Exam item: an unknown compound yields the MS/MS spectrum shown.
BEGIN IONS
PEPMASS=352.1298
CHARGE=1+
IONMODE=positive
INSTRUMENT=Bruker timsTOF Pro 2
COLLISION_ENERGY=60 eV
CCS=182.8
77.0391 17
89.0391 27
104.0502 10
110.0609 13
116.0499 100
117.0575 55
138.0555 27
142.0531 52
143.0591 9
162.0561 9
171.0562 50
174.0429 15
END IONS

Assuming [M+H]+, subtracting the adduct gives 352.1298 - 1.0073 = 351.1225 Da for the neutral.
Of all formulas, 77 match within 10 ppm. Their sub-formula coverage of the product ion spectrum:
C12H17N9O2S -0.2 ppm, 98%
C10H19FN7O4P +1.4 ppm, 100%
C16H18FN3O5 -1.5 ppm, 100%
C19H17N3O4 +1.8 ppm, 100%
C13H18N7O3P +4.7 ppm, 100%
Tied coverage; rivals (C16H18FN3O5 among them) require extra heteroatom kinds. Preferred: C19H17N3O4, +1.8 ppm, RDBE 13.
Working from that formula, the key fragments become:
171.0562 C10H7N2O+, loss of C9H11NO3
142.0531 C9H6N2+, loss of C10H12NO4
138.0555 C7H8NO2+, loss of C12H10N2O2
89.0391 C7H5+, loss of C12H13N3O4
77.0391 C6H5+, loss of C13H13N3O4; phenyl
Annotated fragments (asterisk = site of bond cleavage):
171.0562 *c1nn(-c2ccccc2)ccc1=O
77.0391 *c1ccccc1
Hence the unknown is COc1ccc(NC(=O)c2nn(-c3ccccc3)ccc2=O)c(OC)c1, corresponding to C19H17N3O4.
